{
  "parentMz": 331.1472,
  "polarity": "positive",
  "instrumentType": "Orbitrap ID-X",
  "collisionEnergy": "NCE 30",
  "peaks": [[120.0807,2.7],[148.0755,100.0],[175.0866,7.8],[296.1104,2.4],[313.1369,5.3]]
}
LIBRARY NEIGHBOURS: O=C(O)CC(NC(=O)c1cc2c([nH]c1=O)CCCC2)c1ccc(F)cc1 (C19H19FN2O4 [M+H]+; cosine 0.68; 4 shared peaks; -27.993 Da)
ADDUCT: [M+H]+
CANDIDATE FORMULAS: C18H22N2O2S (-0.8 ppm), C9H24FN6O2PS (-1.2 ppm), C11H19FN8OS (+3.8 ppm), C15H23FN2O3S (-4.3 ppm); 27 CHNOPSFCl formulas within 5 ppm
FORMULA: C18H22N2O2S
SMILES: CN(C)c1cccc(C(=O)NCC2(O)CCCc3sccc32)c1
